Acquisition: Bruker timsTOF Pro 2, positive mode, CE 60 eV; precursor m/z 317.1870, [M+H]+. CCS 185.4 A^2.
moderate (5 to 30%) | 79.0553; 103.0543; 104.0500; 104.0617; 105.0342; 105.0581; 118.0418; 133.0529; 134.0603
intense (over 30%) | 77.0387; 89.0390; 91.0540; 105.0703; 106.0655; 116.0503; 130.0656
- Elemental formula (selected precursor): C18H25N2O3+
- Exercise: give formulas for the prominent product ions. 116.0503 C8H6N+; 106.0655 C7H8N+; 89.0390 C7H5+
- Formula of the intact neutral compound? C18H24N2O3
- Rings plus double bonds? 8
- What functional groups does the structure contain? amide, benzene ring, morpholine
- SMILES: CC(C)(C)C(=O)NCc1ccc(C(=O)N2C3COCC2C3)cc1
